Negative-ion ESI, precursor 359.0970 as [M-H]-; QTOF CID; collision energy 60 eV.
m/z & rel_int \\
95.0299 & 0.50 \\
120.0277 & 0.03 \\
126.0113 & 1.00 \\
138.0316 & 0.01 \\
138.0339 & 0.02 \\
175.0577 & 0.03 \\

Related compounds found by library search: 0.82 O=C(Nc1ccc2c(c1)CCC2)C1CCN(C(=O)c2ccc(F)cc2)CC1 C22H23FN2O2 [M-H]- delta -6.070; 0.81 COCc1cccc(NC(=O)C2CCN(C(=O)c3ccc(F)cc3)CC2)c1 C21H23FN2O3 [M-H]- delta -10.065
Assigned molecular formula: C19H18ClFN2O2
Index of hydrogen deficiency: 11
Which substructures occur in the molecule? amide; benzene ring; piperidine; aryl fluoride; aryl chloride
Inferred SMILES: O=C(Nc1ccc(Cl)cc1)C1CCN(C(=O)c2ccc(F)cc2)CC1
What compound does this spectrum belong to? N-(4-chlorophenyl)-1-(4-fluorobenzoyl)piperidine-4-carboxamide
